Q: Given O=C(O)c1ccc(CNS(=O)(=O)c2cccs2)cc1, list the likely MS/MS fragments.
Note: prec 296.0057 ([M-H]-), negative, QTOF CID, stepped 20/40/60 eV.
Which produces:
77.9661	27	NO2S-
82.9965	26	C4H3S-
102.0353	23	C7H4N-
121.0297	10	C7H5O2-
146.0252	27
161.9691	100	C4H4NO2S2-
252.0165	12	C11H10NO2S2-
296.0062	95	C12H10NO4S2-
